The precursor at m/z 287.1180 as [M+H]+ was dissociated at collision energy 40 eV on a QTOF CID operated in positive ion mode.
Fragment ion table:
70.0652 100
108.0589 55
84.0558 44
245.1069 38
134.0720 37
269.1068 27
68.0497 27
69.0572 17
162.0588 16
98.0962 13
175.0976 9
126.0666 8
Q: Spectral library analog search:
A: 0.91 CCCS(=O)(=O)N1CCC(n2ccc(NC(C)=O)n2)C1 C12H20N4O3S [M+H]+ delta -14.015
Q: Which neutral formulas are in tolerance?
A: C8H19FN4O4S (-1.3 ppm), C11H18N4O3S (+2.7 ppm), C14H20FO3P (-9.4 ppm); 32 CHNOPSFCl formulas within 10 ppm
Q: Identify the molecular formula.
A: C11H18N4O3S
Q: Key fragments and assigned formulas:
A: 269.1068 C11H17N4O2S+; 245.1069 C9H17N4O2S+; 134.0720 C7H8N3+; 84.0558 C3H6N3+; 70.0652 C4H8N+
Q: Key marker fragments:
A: 70.0652 = pyrrolinium (proline/pyrrolidine immonium)
Q: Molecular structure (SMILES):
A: CCS(=O)(=O)N1CCC(n2ccc(NC(C)=O)n2)C1
Q: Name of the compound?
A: N-{1-[1-(ethanesulfonyl)pyrrolidin-3-yl]-1H-pyrazol-3-yl}acetamide
